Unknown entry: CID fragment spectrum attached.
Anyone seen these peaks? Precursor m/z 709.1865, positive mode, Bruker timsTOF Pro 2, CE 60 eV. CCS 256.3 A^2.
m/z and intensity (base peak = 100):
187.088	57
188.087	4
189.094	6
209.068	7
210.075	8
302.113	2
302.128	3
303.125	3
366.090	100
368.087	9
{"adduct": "[2M+Na]+", "formula": "C17H17N3O3S", "smiles": "O=C(NCCS(=O)(=O)Nc1ccccc1)c1cc2ccccn2c1"}
